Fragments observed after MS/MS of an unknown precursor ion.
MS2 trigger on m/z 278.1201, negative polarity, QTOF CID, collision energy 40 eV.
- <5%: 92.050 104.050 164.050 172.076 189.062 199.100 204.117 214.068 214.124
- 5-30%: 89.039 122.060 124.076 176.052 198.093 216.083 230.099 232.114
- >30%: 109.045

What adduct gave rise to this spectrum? [M-H]-. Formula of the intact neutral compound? C15H18FNO3. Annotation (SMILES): Cc1cc(F)cc(C(=O)N2CCCC(C)C2C(=O)O)c1. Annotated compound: 1-(3-fluoro-5-methylbenzoyl)-3-methylpiperidine-2-carboxylic acid.
